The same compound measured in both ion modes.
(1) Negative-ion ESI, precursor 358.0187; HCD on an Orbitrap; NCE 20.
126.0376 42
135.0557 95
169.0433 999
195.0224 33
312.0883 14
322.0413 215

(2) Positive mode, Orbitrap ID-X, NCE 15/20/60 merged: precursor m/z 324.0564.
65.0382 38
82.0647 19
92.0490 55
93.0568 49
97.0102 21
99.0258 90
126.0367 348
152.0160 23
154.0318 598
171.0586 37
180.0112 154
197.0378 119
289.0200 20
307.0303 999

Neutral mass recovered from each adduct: 323.0493 from 358.0187 as [M+Cl]-; 323.0491 from 324.0564 as [M+H]+.
Molecular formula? C14H14ClN3O2S
Label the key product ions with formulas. from the [M+Cl]- precursor, 322.0413 C14H13ClN3O2S-
Report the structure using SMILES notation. Cc1sc(NC(=O)Nc2ccc(Cl)cc2)c(C(N)=O)c1C
